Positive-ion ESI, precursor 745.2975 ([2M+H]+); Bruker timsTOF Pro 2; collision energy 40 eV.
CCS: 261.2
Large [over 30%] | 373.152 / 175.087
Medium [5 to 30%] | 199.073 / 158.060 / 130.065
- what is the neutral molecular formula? C21H19F3N2O
- Which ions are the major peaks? 373.152 C21H20F3N2O+; 175.087 C10H11N2O+; 130.065 C9H8N+
- 2D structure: O=C(Cc1c[nH]c2ccccc12)NC1(c2cccc(C(F)(F)F)c2)CCC1
- Which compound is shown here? 2-(1H-indol-3-yl)-N-{1-[3-(trifluoromethyl)phenyl]cyclobutyl}acetamide
